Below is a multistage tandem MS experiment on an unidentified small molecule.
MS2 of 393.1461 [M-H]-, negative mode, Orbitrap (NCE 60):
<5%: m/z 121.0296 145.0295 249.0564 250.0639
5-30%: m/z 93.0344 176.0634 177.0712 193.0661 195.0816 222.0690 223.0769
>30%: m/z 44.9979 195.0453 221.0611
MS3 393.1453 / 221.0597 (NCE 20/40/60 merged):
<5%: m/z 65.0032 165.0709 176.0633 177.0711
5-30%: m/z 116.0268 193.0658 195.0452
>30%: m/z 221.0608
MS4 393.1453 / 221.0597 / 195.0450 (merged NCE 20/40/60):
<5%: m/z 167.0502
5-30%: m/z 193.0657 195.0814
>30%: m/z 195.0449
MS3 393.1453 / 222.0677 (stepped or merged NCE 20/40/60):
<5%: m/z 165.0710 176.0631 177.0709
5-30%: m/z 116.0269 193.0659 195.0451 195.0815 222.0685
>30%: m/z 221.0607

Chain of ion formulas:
C22H21N2O5-, minus C7H12N2O3 gives C15H9O2-, minus C2H2 gives C13H7O2-
C22H21N2O5-, minus C7H11N2O3 gives C15H10O2-
- Which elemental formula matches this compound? C22H22N2O5
- Tentative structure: c1ccccc1C(O)=C1C(=O)C(=O)N(CCN(C)C)C1c1ccc2c(c1)OCO2
